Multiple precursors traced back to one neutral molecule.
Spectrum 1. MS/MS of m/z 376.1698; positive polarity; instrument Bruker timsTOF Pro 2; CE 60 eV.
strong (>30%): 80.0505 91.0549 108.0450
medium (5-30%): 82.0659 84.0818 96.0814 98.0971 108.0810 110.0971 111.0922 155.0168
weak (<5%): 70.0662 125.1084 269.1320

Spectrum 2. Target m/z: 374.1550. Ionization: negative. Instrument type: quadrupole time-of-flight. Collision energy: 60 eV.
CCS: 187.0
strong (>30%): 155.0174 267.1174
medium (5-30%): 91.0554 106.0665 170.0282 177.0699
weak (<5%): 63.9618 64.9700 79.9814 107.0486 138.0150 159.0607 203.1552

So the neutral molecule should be 375.1625 from 376.1698 as [M+H]+; 375.1623 from 374.1550 as [M-H]-.
Formula	C19H25N3O3S
Fragments	from the [M+H]+ precursor, 108.0450 C6H6NO+; 98.0971 C6H12N+; 91.0549 C7H7+; 82.0659 C5H8N+; 80.0505 C5H6N+
Smiles	Cc1ccc(S(=O)(=O)NCC2CCCN(Cc3ncccc3O)C2)cc1
